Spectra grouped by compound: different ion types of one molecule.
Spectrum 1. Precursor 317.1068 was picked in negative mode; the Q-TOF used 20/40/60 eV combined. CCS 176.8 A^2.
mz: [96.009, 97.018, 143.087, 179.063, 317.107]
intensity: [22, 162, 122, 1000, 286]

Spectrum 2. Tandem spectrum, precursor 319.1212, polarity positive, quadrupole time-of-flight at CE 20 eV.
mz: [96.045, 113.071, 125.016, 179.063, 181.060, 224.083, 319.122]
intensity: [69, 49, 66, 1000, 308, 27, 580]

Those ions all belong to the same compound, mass 318.1141 from 317.1068 as [M-H]-; 318.1139 from 319.1212 as [M+H]+.
Q: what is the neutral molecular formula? C17H19ClN2O2. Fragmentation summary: from the [M-H]- precursor, 179.063 C11H12Cl-; 143.087 C11H11-. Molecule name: 1-(4-chlorophenyl)-N-[(3-methyl-1,2-oxazol-5-yl)methyl]cyclopentane-1-carboxamide. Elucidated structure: Cc1cc(CNC(=O)C2(c3ccc(Cl)cc3)CCCC2)on1.
